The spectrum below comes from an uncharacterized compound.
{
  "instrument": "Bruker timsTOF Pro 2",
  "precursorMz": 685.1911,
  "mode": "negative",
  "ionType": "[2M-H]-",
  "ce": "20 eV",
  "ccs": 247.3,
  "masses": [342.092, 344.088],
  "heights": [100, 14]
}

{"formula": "C16H19ClFNO4", "smiles": "O=C(O)CCC1CCCCN1C(=O)COc1ccc(F)cc1Cl"}
